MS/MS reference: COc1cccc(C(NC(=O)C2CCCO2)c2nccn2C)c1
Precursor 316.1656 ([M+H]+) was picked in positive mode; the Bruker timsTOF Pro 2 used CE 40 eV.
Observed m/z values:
136.076 3
157.076 6
158.084 13
160.076 3
170.084 2
185.071 3
186.080 100
201.103 91
Collision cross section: 176.0
